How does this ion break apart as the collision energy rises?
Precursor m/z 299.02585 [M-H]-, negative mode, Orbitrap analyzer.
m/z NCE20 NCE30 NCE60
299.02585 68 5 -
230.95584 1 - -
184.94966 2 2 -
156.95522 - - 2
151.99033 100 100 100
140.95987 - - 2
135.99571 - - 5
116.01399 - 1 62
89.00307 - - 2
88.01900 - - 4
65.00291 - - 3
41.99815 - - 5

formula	C12H13ClN2O3S
smiles	CC(C)(C)C(=O)NS(=O)(=O)c1ccc(C#N)c(Cl)c1
